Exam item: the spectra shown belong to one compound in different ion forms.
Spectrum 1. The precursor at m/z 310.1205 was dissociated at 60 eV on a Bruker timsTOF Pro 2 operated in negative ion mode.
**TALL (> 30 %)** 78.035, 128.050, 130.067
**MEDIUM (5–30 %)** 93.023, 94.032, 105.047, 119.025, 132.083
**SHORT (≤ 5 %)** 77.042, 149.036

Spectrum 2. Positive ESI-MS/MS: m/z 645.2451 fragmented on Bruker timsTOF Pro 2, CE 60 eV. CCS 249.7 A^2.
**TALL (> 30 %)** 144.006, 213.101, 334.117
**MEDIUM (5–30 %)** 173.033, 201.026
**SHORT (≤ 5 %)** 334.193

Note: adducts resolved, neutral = 311.1278 from 310.1205 as [M-H]-; 311.1279 from 645.2451 as [2M+Na]+.
Formula	C17H17N3O3
Fragments	from the [M-H]- precursor, 132.083 C9H10N-; 130.067 C9H8N-; 128.050 C9H6N-; 94.032 C5H4NO-; 78.035 C5H4N-
Smiles	O=C(NCC(=O)N1CCCc2ccccc21)c1cccnc1O
